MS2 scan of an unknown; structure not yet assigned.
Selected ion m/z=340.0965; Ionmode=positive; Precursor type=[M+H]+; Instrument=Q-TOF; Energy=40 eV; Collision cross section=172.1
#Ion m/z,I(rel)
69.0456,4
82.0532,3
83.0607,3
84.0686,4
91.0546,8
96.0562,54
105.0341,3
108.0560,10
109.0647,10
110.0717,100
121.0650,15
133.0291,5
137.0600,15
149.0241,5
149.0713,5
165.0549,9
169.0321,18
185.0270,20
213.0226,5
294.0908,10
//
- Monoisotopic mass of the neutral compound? 339.0889
- Calculated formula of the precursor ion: C14H18N3O5S+
- Main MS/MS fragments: 185.0270 C8H9O3S+; 169.0321 C8H9O2S+; 137.0600 C8H9O2+; 110.0717 C5H8N3+; 96.0562 C4H6N3+
- Which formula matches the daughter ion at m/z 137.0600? C8H9O2+
- Neutral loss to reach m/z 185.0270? C6H9N3O2
- What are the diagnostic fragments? 91.0546 = benzyl/tropylium
- Suggest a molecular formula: C14H17N3O5S
- IHD? 8
- Substructures: carboxylic acid; methoxy; aniline nitrogen; sulfonamide; benzene ring; pyrazole
- Elucidated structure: CCn1cc(NS(=O)(=O)c2ccc(OC)c(CC(=O)O)c2)cn1
